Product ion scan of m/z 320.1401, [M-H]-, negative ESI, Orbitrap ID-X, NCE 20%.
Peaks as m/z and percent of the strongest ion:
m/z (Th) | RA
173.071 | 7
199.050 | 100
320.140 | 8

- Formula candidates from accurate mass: C11H20F5N3O2 (-0.6 ppm), C19H19N3O2 (-1.1 ppm), C14H20ClN7 (+1.6 ppm), C13H25Cl2N5 (-4.1 ppm); 17 CHNOPSFCl formulas within 5 ppm
- Formula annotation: C19H19N3O2
- Interpreted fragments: 199.050 C11H7N2O2-; 173.071 C10H9N2O-
- What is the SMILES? CCc1ccccc1NC(=O)COc1nc(C)nc2ccccc12
